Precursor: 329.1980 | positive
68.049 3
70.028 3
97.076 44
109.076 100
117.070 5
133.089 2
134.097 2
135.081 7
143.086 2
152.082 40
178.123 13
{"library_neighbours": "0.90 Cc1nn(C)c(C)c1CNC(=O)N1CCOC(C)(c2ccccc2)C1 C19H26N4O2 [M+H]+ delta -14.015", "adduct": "[M+H]+", "formula": "C18H24N4O2", "fragments": "178.123 C11H16NO+; 152.082 C7H10N3O+; 135.081 C9H11O+; 109.076 C6H9N2+; 97.076 C5H9N2+", "groups": "urea; benzene ring; morpholine; pyrazole", "smiles": "Cc1n[nH]c(C)c1CNC(=O)N1CCOC(C)(c2ccccc2)C1", "name": "N-[(3,5-dimethyl-1H-pyrazol-4-yl)methyl]-2-methyl-2-phenylmorpholine-4-carboxamide", "instrument": "Bruker timsTOF Pro 2", "collision_energy": "40 eV", "ccs": "176.0"}
